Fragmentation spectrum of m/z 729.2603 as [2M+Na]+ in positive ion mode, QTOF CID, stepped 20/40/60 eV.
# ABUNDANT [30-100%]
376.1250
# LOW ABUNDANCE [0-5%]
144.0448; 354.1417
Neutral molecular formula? C17H18F3N3O2. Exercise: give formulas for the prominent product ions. 144.0448 C9H6NO+. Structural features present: amide; benzene ring; indole; piperidine; trifluoromethyl. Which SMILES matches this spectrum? c1c(C(=O)NC2CCC(C(F)(F)F)N(C(C)=O)C2)ccc2[nH]ccc12.
